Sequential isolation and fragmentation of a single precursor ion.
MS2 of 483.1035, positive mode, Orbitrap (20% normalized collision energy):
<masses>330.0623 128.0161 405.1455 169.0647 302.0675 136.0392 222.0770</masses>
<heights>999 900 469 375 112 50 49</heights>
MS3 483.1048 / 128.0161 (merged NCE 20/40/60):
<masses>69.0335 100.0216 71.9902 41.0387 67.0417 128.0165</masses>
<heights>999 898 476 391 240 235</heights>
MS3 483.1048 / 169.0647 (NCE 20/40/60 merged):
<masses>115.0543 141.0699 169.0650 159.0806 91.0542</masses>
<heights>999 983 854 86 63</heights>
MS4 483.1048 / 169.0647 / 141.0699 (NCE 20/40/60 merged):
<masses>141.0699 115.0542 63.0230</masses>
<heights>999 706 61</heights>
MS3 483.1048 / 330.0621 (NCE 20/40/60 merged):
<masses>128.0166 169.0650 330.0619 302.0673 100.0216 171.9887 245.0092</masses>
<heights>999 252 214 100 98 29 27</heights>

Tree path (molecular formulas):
C24H23N2O5S2+, minus C19H17NO4S gives C5H6NOS+
C24H23N2O5S2+, minus C12H14N2O4S2 gives C12H9O+, minus CO gives C11H9+
C24H23N2O5S2+, minus C7H7NO3 gives C17H16NO2S2+
Which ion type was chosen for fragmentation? [M+H]+. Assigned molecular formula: C24H22N2O5S2. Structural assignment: C1(=S)SC(=CC(C)=Cc2ccccc2)C(=O)N1CCCC(=O)Nc1ccc(C(=O)O)c(O)c1.
